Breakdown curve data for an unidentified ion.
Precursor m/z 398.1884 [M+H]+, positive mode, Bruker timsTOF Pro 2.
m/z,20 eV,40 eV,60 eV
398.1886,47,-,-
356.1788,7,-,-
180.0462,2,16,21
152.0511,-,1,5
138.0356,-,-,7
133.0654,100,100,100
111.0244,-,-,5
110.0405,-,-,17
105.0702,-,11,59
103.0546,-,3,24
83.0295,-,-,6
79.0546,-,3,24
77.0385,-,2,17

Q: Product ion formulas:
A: 180.0462 C9H7FNO2+; 110.0405 C6H5FN+; 105.0702 C8H9+; 103.0546 C8H7+; 79.0546 C6H7+; 77.0385 C6H5+
Q: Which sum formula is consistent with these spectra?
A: C22H24FN3O3
Q: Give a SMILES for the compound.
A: c1(C(=O)N2CCN(C(=O)c3ccc(CC)cc3)CC2)cc(NC(C)=O)ccc1F
Q: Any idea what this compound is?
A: N-{3-[4-(4-ethylbenzoyl)piperazine-1-carbonyl]-4-fluorophenyl}acetamide
